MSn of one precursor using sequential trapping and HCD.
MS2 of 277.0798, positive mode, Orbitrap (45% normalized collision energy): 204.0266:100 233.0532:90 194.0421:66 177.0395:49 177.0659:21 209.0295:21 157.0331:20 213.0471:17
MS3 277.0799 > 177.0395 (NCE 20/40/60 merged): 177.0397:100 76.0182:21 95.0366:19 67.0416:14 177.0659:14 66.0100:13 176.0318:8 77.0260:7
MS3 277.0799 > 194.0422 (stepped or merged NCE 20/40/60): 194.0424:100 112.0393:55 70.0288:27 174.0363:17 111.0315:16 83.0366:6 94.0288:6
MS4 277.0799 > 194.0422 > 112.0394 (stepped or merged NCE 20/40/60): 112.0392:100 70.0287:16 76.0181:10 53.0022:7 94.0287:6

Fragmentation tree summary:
C11H12F3N2O3+ -(C4H6NO2)-> C7H6F3NO+
1. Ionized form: [M+H]+
2. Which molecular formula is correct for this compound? C11H11F3N2O3
3. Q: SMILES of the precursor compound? O=C(c1ccnc(OCC(F)(F)F)c1)N1CC(O)C1
